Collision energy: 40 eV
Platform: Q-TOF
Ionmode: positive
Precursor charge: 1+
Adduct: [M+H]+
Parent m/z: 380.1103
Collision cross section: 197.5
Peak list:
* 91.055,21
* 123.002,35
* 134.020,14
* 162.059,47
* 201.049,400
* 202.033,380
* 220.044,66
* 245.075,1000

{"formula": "C17H21N3O3S2", "rdbe": "9", "name": "2-benzyl-N-[2-(1,1-dioxo-1lambda6-thiomorpholin-4-yl)ethyl]-1,3-thiazole-4-carboxamide", "smiles": "O=C(NCCN1CCS(=O)(=O)CC1)c1csc(Cc2ccccc2)n1"}
